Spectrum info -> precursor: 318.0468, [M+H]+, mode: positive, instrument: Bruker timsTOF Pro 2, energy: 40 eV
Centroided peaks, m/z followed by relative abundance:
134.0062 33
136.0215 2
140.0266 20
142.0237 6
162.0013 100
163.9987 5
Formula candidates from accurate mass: C9H11ClF3N3O4 (+1.6 ppm), C15H12ClN3OS (+1.8 ppm), C13H11N5OS2 (-3.1 ppm); 70 CHNOPSFCl formulas within 10 ppm. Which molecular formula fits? C15H12ClN3OS. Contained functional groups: amide; benzene ring; pyridine; thiazole; aryl chloride. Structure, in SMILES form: CC(NC(=O)c1ccc2ncsc2c1)c1ccc(Cl)cn1.
